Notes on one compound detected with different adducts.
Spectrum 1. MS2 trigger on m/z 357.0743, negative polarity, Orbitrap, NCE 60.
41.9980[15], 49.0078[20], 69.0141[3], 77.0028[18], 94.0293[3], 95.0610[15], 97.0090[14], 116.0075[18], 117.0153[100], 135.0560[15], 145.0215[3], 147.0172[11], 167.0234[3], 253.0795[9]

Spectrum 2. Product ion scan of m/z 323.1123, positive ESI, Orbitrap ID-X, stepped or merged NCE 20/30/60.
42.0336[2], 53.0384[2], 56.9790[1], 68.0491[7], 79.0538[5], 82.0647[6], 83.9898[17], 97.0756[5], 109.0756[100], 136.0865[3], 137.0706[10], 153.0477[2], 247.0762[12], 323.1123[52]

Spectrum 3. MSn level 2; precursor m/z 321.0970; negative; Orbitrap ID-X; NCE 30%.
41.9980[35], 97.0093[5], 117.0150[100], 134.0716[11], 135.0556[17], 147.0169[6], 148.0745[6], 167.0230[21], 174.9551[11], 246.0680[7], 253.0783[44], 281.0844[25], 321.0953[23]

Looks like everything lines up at 322.1049 from 357.0743 as [M+Cl]-, 322.1050 from 323.1123 as [M+H]+, 322.1043 from 321.0970 as [M-H]- neutral.
1. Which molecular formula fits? C12H14F4N4O2
2. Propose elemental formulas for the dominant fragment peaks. from the [M+H]+ precursor, 137.0706 C7H9N2O+; 136.0865 C7H10N3+; 109.0756 C6H9N2+; 97.0756 C5H9N2+
3. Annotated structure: Cc1cc(C)n(CC(=O)N2N=C(C(F)F)CC2(O)C(F)F)n1
